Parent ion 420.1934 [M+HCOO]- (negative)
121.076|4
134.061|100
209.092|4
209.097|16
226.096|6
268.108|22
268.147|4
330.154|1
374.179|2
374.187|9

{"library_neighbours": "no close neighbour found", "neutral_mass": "375.1947", "formula": "C23H25N3O2", "rdbe": "13", "smiles": "c1(COc2cccc(C(C)NC(=O)C3CC3c3cnn(C)c3)c2)ccccc1", "instrument": "Bruker timsTOF Pro 2", "collision_energy": "40 eV", "ccs": "212.4"}
